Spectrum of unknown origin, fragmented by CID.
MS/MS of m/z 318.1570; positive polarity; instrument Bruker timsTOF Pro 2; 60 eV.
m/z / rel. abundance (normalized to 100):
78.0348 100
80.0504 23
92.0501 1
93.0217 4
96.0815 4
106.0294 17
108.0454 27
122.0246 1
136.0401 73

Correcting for [M+H]+, the parent compound comes out at 318.1570 - 1.0073 = 317.1497 Da.
Neutral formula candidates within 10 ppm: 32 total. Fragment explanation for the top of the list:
C12H20FN5O4 -0.7 ppm, 100%
C13H24N3O4P -2.3 ppm, 100%
C15H19N5O3 +2.9 ppm, 100%
Coverage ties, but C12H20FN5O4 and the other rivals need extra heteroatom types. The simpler C15H19N5O3 is right (+2.9 ppm; RDBE 9).
Interpreting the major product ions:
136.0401 C7H6NO2+, loss of C8H14N4O
108.0454 C6H6NO+, loss of C9H14N4O2
106.0294 C6H4NO+, loss of C9H16N4O2
96.0815 C6H10N+, loss of C9H10N4O3
80.0504 C5H6N+, loss of C10H14N4O3
78.0348 C5H4N+, loss of C10H16N4O3
Cleavage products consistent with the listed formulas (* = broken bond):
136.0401 *C(=O)c1cccnc1OC
108.0454 *c1cccnc1OC
106.0294 *c1cccnc1OC
80.0504 *c1cccnc1*
Conclusion: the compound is C1CCC(O)(Cn2ccnn2)CN1C(=O)c1cccnc1OC, formula C15H19N5O3.
